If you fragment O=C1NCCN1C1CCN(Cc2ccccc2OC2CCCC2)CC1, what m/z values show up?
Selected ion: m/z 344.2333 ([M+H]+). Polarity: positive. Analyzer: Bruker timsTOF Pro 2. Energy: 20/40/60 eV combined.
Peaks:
m/z 77.039 10 (C6H5+) | 79.055 6 (C6H7+) | 107.050 84 (C7H7O+) | 170.130 2 (C8H16N3O+) | 175.113 9 (C12H15O+) | 276.171 3 (C15H22N3O2+) | 344.234 100 (C20H30N3O2+).
CCS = 182.6
